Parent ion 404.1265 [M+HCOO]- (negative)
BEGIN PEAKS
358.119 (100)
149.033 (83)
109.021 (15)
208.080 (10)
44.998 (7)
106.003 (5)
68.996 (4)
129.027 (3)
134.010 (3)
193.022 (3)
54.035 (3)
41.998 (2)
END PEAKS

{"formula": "C16H20F3N3OS", "fragments": "208.080 C11H14NOS-; 149.033 C5H4F3N2-; 109.021 C5H2FN2-", "diagnostic_ions": "41.998 = cyanate", "class": "Organoheterocyclic compounds > Azoles > Pyrazoles", "smiles": "CC(C)CC(C)c1sccc1NC(=O)c1cn(C)nc1C(F)(F)F", "name": "Penthiopyrad", "instrument": "Orbitrap ID-X, MSn scans merged into one pseudo-MS2", "collision_energy": "merged NCE 15/20/40/60"}
